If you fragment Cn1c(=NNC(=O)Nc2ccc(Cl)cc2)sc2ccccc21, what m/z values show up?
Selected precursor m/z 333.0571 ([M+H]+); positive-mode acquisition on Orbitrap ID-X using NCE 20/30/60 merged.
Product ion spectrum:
Ion m/z | 93.0571 | 109.0105 | 122.0183 | 124.0214 | 128.0260 | 131.0602 | 136.0215 | 137.0292 | 149.0167 | 150.0243 | 150.0371 | 163.0324 | 164.0401 | 178.0432 | 180.0589 | 206.0382 | 333.0572
Abundance | 7 | 31 | 15 | 3 | 14 | 3 | 44 | 4 | 14 | 5 | 4 | 7 | 100 | 44 | 5 | 81 | 83
